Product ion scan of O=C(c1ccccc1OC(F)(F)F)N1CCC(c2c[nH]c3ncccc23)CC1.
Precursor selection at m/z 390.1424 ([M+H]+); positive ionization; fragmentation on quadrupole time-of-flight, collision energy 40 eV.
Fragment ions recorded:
peak_list:
  95.030: 3
  119.061: 11
  120.068: 10
  123.024: 11
  131.061: 2
  159.092: 8
  189.016: 100
  390.142: 9
CCS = 190.9
